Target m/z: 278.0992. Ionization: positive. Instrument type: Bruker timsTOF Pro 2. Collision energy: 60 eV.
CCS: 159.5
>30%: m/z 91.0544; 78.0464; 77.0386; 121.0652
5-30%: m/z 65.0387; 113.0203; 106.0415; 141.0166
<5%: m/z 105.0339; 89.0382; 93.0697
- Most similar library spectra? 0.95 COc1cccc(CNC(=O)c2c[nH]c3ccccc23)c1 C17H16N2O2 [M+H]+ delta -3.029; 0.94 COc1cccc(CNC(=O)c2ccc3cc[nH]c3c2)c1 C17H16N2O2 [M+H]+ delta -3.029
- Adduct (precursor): [M+H]+
- Neutral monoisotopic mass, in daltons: 277.0914
- Which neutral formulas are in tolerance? C10H11N7O3 (-1.5 ppm), C15H13F2NO2 (+1.8 ppm), C15H16FNOS (-6.3 ppm), C7H18ClF2N5S (-7.3 ppm); 26 CHNOPSFCl formulas within 10 ppm
- What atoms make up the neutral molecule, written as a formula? C15H13F2NO2
- Annotated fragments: 121.0652 C8H9O+, 91.0544 C7H7+, 78.0464 C6H6+, 77.0386 C6H5+, 65.0387 C5H5+
- Rings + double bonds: 9
- SMILES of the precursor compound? COc1cccc(CNC(=O)c2cc(F)ccc2F)c1
